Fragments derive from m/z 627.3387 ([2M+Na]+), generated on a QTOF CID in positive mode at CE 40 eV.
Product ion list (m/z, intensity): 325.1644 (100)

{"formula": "C16H22N4O2"}
